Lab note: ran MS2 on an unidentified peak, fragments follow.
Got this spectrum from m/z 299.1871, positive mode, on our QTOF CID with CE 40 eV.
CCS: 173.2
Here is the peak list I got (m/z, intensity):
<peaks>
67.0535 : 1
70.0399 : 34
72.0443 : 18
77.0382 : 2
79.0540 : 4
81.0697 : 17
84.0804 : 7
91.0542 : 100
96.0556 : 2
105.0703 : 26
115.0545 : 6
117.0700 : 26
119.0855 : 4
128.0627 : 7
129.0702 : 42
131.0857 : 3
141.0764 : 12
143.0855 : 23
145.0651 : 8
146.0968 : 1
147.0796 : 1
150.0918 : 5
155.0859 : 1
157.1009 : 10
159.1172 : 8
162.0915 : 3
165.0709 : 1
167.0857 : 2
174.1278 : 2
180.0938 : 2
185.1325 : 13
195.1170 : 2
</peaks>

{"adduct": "[M+H]+", "formula": "C17H22N4O", "groups": "amide; benzene ring", "smiles": "CC(C(=O)NC1(Cc2ccccc2)CCCC1)n1cncn1", "name": "N-(1-benzylcyclopentyl)-2-(1H-1,2,4-triazol-1-yl)propanamide"}
